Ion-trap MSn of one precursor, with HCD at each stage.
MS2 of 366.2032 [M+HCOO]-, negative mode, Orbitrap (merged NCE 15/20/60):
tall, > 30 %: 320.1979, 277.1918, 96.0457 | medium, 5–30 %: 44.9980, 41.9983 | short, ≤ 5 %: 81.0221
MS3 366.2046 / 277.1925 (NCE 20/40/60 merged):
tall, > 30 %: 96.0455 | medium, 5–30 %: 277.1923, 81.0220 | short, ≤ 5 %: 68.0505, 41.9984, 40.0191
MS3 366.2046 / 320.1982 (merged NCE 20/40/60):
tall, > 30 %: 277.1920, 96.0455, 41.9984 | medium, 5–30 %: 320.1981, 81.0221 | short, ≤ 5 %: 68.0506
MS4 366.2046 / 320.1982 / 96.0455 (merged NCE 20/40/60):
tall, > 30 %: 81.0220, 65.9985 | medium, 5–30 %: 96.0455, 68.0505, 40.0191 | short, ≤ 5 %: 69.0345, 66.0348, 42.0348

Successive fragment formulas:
C18H28N3O5-, minus CH2O2 gives C17H26N3O3-, minus C12H20N2O2 gives C5H6NO-
formula	C17H27N3O3
smiles	CCn1cc(CNC(=O)CCCC2CCCCC2)c(=O)[nH]c1=O
name	4-cyclohexyl-N-[(1-ethyl-2,4-dioxo-1,2,3,4-tetrahydropyrimidin-5-yl)methyl]butanamide
